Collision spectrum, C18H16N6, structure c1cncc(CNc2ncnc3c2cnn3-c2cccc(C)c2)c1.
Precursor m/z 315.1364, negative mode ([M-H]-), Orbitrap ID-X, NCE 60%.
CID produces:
222.0789,100[C12H8N5-] 209.0835,10[C12H9N4-] 196.0756,10[C11H8N4-] 195.0679,30[C11H7N4-] 155.0616,15 131.0615,6 90.0097,11 64.0065,9
